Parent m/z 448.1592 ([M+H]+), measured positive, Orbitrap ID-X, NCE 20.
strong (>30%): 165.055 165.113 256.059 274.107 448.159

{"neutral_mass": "447.1529", "candidate_formulas": "C24H22FN5OS (-2.2 ppm), C18H30ClN5O2S2 (-2.3 ppm), C12H27Cl2F4N7O2 (-4.5 ppm), C19H26FNO10 (-4.8 ppm); 105 CHNOPSFCl formulas within 5 ppm", "formula": "C24H22FN5OS", "fragments": "274.107 C16H12N5+; 256.059 C15H11FNS+; 165.113 C8H13N4+", "rdbe": "16", "smiles": "O=C(Cc1c(Sc2cccc(F)c2)[nH]c2ccccc12)N1CCN(c2ncccn2)CC1", "name": "2-{2-[(3-FLUOROPHENYL)SULFANYL]-1H-INDOL-3-YL}-1-[4-(PYRIMIDIN-2-YL)PIPERAZIN-1-YL]ETHAN-1-ONE"}
